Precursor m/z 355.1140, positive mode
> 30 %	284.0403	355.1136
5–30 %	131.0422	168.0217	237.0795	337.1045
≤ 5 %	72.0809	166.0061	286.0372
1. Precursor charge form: [M+H]+
2. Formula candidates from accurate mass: C16H17ClF2N4O (+2.3 ppm), C14H27O4PS2 (-6.0 ppm), C11H20ClFN6O2S (+7.4 ppm), C17H20F2N2S2 (+8.8 ppm), C9H16F2N8O3S (+9.3 ppm); 107 CHNOPSFCl formulas within 10 ppm
3. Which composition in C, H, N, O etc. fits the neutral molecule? C16H17ClF2N4O
4. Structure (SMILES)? O=C(c1cc(Cl)ccc1NCc1nccn1C(F)F)N1CCCC1
5. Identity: 4-chloro-N-{[1-(difluoromethyl)-1H-imidazol-2-yl]methyl}-2-(pyrrolidine-1-carbonyl)aniline
6. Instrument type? Bruker timsTOF Pro 2
7. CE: 20 eV
8. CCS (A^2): 179.7
